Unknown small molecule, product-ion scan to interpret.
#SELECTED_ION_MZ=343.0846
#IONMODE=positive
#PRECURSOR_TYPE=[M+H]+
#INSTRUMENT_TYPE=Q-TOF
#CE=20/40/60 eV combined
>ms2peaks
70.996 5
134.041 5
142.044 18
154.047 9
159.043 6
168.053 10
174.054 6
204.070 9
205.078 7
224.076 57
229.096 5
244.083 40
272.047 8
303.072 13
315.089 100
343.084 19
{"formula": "C14H13F3N4OS", "smiles": "O=C1NCCN(Cc2csnn2)C1c1ccccc1C(F)(F)F"}
